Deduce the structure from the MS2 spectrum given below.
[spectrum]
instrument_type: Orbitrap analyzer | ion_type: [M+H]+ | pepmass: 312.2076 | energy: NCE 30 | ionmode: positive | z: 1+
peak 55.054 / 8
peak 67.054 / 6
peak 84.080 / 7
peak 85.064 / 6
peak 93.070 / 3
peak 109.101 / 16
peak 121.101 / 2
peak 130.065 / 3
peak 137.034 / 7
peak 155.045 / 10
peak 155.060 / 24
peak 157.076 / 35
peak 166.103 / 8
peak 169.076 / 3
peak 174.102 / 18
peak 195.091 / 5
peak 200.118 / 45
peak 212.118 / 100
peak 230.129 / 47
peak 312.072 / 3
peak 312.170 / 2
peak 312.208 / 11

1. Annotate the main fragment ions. 230.129 C13H16N3O+; 212.118 C13H14N3+; 200.118 C12H14N3+
2. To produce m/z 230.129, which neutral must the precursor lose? C6H10
3. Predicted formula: C19H25N3O
4. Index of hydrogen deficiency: 9
5. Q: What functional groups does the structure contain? secondary amine, benzene ring, imidazole
6. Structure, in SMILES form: c1ccc(-n2ccnc2)c(CNC2CCOC3(CCCC3)C2)c1
